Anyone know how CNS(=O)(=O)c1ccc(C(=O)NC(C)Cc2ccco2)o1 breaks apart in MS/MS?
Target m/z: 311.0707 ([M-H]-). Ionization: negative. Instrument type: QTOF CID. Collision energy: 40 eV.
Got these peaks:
110.0249 | 100 [C5H4NO2-] / 81.0226 | 78 [C4H3NO-] / 93.9972 | 25 [CH4NO2S-] / 63.9629 | 23 [O2S-] / 144.9836 | 16 [C4H3NO3S-] / 96.0459 | 11 / 232.0860 | 11 / 64.9705 | 11 [HO2S-]
Collision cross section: 171.7
